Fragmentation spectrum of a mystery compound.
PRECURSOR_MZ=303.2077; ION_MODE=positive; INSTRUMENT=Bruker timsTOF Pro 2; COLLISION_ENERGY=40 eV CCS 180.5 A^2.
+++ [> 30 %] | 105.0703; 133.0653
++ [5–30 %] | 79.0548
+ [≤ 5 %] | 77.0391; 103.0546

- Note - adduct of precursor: [M+H]+
- Provide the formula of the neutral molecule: C18H26N2O2
- Compound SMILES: Cc1ccc(C(=O)N2CCN(C3CCOCC3)CC2)c(C)c1
